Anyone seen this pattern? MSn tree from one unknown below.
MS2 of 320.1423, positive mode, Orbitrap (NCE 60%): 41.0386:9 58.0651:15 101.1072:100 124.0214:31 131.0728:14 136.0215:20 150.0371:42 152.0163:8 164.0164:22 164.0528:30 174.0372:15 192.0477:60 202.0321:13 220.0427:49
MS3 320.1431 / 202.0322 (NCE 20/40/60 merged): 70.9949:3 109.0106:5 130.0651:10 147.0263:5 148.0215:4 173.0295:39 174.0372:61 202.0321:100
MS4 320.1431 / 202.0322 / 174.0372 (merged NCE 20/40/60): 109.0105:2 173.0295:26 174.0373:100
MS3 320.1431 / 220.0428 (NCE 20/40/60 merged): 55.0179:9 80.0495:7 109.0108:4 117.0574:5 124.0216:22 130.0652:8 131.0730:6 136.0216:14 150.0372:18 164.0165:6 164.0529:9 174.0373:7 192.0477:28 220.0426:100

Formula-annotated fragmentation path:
C16H22N3O2S+, minus C5H14N2O gives C11H8NOS+, minus CO gives C10H8NS+
C16H22N3O2S+, minus C5H12N2 gives C11H10NO2S+
Adduct	[M+H]+
Formula	C16H21N3O2S
Smiles	CN1CCN(C(=O)CC2CSc3ccccc3NC2=O)CC1
